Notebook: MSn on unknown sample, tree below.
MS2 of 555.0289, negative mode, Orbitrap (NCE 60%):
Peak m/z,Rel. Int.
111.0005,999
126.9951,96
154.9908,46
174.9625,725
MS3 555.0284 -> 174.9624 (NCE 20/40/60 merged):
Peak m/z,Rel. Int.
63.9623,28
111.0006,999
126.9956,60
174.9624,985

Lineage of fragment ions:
C20H17Cl2F4N4O4S- -(C14H13ClF4N4O2)-> C6H4ClO2S-
Question: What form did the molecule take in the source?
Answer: [M+Cl]-
Question: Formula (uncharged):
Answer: C20H17ClF4N4O4S
Question: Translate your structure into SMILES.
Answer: NC(=O)C(CCC(F)(F)F)N(Cc1ccc(-c2ncon2)cc1F)S(=O)(=O)c1ccc(Cl)cc1
Question: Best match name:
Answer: Avagacestat
